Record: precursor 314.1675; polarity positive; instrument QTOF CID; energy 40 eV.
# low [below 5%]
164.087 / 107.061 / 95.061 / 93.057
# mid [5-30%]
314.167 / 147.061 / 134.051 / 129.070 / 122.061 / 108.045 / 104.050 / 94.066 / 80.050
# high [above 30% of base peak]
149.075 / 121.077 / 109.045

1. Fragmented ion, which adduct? [M+H]+
2. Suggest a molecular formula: C18H20FN3O
3. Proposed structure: Cn1cc(C2CC2C(=O)N2CCCC2c2ccc(F)cc2)cn1
4. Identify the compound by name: 4-{2-[2-(4-fluorophenyl)pyrrolidine-1-carbonyl]cyclopropyl}-1-methyl-1H-pyrazole
